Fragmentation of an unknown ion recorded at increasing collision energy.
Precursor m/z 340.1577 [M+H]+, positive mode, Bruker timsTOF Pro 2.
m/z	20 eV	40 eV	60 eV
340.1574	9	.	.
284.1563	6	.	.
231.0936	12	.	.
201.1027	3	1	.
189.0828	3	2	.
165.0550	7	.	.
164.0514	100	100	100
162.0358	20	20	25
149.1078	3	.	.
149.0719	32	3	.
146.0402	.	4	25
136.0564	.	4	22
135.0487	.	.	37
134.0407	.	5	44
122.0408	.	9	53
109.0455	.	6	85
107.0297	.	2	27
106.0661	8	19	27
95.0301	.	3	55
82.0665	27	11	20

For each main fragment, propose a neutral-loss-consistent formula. 149.0719 C8H9N2O+, 109.0455 C7H6F+, 95.0301 C6H4F+, 82.0665 C5H8N+. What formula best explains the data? C18H18FN5O. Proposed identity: 1-[1-(4-fluorophenyl)-1H-1,2,3-triazole-4-carbonyl]-4-(1H-pyrrol-1-yl)piperidine. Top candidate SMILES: O=C(c1cn(-c2ccc(F)cc2)nn1)N1CCC(n2cccc2)CC1.
